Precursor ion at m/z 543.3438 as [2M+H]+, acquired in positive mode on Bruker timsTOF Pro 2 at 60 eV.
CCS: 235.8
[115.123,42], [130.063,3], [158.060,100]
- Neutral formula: C16H21N3O
- Precursor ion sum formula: C32H43N6O2+
- Calc. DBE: 8
- Output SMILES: O=C(c1c(C)[nH]c2ccccc12)N1CCN(C)CC1C
- Any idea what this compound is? 3-(2,4-dimethylpiperazine-1-carbonyl)-2-methyl-1H-indole
